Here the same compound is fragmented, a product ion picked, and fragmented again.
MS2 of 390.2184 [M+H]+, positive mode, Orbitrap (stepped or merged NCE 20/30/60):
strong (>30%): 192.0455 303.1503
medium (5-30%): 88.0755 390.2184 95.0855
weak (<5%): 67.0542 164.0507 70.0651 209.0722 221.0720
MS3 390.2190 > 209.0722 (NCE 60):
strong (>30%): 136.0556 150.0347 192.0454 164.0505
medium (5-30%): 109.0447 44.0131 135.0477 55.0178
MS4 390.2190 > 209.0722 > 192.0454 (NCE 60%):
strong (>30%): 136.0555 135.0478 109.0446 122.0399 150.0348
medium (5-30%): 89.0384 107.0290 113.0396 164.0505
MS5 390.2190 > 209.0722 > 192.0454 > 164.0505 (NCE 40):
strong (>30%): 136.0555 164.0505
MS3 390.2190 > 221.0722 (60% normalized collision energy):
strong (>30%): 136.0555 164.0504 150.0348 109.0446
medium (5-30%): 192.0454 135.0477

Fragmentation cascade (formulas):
C21H29FN3O3+ -(C11H19NO)-> C10H10FN2O2+ -(H3N)-> C10H7FNO2+ -(CO)-> C9H7FNO+
C21H29FN3O3+ -(C10H19NO)-> C11H10FN2O2+
From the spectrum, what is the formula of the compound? C21H28FN3O3. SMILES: C(NC(=O)c1cc2c(cc1F)NC(=O)CC2)C1(N2CCOCC2)CCCCC1.
